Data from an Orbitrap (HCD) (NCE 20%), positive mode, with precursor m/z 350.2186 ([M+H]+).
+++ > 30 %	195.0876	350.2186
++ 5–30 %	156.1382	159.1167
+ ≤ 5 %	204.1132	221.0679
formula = C17H27N5O3
groups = amide; urea; piperidine; pyrazole
smiles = CN(C)C(=O)Cn1ccc(NC(=O)N2CCC3(CCOCC3)CC2)n1
